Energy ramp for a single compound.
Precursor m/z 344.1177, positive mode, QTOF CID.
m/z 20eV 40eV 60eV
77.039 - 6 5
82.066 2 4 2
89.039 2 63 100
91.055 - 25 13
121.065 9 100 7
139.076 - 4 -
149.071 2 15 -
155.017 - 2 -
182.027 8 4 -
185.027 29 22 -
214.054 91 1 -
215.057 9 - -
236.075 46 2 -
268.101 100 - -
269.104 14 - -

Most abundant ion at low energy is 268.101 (C13H18NO3S+); at high energy it is 89.039 (C7H5+).
adduct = [M+H]+
formula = C15H21NO6S
smiles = COCc1cccc(S(=O)(=O)N2CCC(OCC(=O)O)CC2)c1
